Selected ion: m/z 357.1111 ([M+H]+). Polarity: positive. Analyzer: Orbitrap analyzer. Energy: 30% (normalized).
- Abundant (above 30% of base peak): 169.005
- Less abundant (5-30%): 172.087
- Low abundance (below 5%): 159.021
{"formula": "C18H17ClN4O2", "fragments": "172.087 C10H10N3+, 169.005 C8H6ClO2+", "groups": "amide, methoxy, benzene ring, aryl chloride", "smiles": "COc1cc(Cl)cc(C(=O)NCCc2cnn(-c3ccccc3)n2)c1"}
